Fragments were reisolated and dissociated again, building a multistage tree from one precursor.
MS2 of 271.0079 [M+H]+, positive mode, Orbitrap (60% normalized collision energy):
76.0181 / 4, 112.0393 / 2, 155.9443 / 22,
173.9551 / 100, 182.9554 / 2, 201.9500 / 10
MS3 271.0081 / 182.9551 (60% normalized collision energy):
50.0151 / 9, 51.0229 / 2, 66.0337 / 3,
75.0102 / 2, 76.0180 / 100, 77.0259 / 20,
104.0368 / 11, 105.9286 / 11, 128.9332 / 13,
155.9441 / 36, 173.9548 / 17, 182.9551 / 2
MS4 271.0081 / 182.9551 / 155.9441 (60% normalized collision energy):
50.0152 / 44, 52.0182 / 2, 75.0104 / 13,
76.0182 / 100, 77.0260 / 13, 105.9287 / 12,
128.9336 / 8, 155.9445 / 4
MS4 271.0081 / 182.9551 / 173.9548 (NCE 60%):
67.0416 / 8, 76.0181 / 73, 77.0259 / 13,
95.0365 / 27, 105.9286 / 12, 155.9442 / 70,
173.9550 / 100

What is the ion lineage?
C10H12BrN2O2+, minus C4H8O2 gives C6H4BrN2+, minus CHN gives C5H3BrN+
Q: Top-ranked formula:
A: C10H11BrN2O2
Q: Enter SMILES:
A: O=C(c1ccc(Br)cn1)N1CC(CO)C1
